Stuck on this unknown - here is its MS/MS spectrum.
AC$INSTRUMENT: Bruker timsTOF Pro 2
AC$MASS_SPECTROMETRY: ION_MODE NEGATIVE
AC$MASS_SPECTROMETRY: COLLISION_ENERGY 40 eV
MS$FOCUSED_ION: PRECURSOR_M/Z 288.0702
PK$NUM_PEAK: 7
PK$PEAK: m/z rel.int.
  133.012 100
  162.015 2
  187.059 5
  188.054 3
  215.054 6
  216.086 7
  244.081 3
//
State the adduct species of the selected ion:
[M-H]-
Q: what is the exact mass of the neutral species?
289.0773
Q: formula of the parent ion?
C15H14NO3S-
What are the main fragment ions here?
244.081 C14H14NOS-, 216.086 C13H14NS-, 215.054 C13H11OS-, 133.012 C8H5S-
Propose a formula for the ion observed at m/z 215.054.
C13H11OS-
Detected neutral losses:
CO2 (carbon dioxide) to 244.081
Suggest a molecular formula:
C15H15NO3S
Degree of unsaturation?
9
Functional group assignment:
carboxylic acid; amide; benzene ring; piperidine; thiophene
Translate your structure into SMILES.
O=C(O)C1CCN(C(=O)c2csc3ccccc23)CC1
Compound:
1-(1-benzothiophene-3-carbonyl)piperidine-4-carboxylic acid
